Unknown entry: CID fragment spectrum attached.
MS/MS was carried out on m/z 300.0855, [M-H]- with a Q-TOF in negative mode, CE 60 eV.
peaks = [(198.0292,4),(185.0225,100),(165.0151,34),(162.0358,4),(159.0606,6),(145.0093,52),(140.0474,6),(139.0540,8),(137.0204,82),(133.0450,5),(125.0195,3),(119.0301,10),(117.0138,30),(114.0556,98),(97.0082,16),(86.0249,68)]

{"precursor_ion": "C14H13F3NO3-", "formula": "C14H14F3NO3", "smiles": "O=C(O)CN(C(=O)Cc1ccccc1C(F)(F)F)C1CC1"}
